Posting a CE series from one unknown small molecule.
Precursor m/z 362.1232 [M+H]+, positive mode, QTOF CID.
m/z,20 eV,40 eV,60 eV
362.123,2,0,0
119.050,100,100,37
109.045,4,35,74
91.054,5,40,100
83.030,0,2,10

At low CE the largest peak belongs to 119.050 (C8H7O+); by high CE, 91.054 (C7H7+) is largest.
1. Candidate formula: C19H20FNO3S
2. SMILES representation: Cc1ccccc1C(=O)N(Cc1ccccc1F)C1CCS(=O)(=O)C1
3. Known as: N-(1,1-dioxo-1lambda6-thiolan-3-yl)-N-[(2-fluorophenyl)methyl]-2-methylbenzamide
